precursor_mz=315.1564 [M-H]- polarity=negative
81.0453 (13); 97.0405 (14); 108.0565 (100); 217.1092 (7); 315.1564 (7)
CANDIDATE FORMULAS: C20H22F2O (-0.6 ppm), C15H20N6O2 (-3.5 ppm), C13H19F3N6 (+4.3 ppm); 17 CHNOPSFCl formulas within 5 ppm
FORMULA: C15H20N6O2
SMILES: C1(NC(=O)Nc2cnc(C)nc2)CCCC1Oc1cnn(C)c1
INSTRUMENT: Orbitrap ID-X
COLLISION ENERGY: stepped or merged NCE 15/20/60
